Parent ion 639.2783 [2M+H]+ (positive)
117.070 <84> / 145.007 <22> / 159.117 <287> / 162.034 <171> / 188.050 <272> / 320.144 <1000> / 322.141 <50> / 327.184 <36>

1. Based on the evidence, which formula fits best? C16H21N3O2S
2. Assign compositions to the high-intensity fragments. 159.117 C12H15+, 117.070 C9H9+
3. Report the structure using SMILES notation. CC1CC(c2ccccc2)C(C)N1S(=O)(=O)c1cn(C)cn1
4. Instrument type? Bruker timsTOF Pro 2
5. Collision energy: 40 eV
6. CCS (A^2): 242.3
